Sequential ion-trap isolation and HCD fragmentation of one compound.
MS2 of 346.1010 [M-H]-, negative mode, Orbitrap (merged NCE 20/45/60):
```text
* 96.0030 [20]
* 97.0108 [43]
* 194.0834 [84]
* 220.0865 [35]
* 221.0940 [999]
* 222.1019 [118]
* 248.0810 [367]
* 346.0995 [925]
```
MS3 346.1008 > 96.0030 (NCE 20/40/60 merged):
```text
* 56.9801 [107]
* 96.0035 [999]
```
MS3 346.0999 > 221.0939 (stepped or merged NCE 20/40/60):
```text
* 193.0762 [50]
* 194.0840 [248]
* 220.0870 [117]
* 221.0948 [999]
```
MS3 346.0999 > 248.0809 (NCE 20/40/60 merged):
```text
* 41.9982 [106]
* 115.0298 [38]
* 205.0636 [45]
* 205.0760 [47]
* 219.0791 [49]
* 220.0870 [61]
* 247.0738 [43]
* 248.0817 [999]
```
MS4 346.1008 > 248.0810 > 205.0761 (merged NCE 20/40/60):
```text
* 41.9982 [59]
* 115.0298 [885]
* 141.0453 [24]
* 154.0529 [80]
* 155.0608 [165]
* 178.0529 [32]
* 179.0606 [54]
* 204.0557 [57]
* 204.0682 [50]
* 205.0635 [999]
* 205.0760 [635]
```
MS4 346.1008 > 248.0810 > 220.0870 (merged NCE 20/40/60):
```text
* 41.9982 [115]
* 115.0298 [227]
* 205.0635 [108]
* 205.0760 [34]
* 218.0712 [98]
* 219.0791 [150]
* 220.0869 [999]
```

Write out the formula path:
C20H16N3OS- -(C15H12N3O)-> C5H4S-
C20H16N3OS- -(C5H6S)-> C15H10N3O- -(CHNO)-> C14H9N2-
C20H16N3OS- -(C5H6S)-> C15H10N3O- -(CO)-> C14H10N3-
1. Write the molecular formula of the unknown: C20H17N3OS
2. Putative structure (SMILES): Cc1ccc2nc(-c3ccc(NC(=O)Cc4cccs4)cc3)[nH]c2c1
